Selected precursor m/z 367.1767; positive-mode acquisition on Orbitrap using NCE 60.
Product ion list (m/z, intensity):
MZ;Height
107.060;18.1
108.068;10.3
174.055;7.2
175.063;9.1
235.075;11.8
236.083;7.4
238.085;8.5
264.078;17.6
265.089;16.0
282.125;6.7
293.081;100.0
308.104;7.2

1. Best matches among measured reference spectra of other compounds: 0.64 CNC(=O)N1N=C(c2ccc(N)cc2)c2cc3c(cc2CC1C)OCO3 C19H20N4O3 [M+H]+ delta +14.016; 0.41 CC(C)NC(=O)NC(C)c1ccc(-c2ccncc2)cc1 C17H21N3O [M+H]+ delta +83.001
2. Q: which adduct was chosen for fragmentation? [M+H]+
3. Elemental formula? C20H22N4O3
4. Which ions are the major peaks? 264.078 C15H10N3O2+; 238.085 C15H12NO2+; 236.083 C14H10N3O+; 235.075 C16H11O2+; 175.063 C10H9NO2+; 174.055 C10H8NO2+; 108.068 C6H8N2+; 107.060 C6H7N2+
5. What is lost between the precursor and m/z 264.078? C5H13NO
6. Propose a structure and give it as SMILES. CCCNC(=O)N1N=C(c2ccc(N)cc2)c2cc3c(cc2C1C)OCO3
